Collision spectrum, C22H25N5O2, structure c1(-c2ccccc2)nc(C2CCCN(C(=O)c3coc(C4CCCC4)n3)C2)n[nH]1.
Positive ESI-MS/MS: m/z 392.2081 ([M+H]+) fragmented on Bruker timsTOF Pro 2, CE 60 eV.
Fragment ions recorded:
79.055 [24] [C6H7+],
81.070 [62],
96.009 [59] [C4H2NO2+],
104.050 [21] [C7H6N+],
136.077 [100] [C8H10NO+],
164.072 [75] [C9H10NO2+],
172.089 [18] [C10H10N3+],
212.119 [48] [C13H14N3+]
Collision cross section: 199.4
